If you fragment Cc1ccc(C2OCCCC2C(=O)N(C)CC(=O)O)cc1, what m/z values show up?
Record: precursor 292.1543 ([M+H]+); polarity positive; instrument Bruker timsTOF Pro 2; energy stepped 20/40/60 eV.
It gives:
90.0555(9)
91.0548(24)
105.0704(36)
115.0551(10)
116.0626(15)
129.0703(14)
131.0863(49)
142.0782(14)
143.0857(18)
147.0814(24)
157.1015(12)
159.0811(100)
159.1175(12)
185.0968(20)
192.1026(12)
203.1075(58)
